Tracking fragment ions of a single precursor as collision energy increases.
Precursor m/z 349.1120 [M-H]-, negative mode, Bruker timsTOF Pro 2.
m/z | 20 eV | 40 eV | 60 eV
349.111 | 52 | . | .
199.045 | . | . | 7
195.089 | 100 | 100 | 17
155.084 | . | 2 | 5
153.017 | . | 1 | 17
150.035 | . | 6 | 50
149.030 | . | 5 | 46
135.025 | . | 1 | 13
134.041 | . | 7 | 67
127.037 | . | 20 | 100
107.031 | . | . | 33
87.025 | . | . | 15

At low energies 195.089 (C8H11N4O2-) dominates the spectrum; 127.037 (C7H5F2-) does so at high energies.
{"formula": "C16H16F2N4O3", "smiles": "Nc1nnc(C23COCC2CN(C(=O)Cc2ccc(F)cc2F)C3)o1"}
